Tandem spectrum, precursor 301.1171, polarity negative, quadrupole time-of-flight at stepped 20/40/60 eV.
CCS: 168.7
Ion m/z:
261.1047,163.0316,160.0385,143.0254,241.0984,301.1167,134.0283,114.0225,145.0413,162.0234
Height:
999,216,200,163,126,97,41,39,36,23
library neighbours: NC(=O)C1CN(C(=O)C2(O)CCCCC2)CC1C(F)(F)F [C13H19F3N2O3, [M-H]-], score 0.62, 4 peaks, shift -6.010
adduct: [M-H]-
formula: C14H17F3N2O2
groups: amide; pyridine; trifluoromethyl
smiles: CC1(C)OCCC1NC(=O)Cc1cnccc1C(F)(F)F
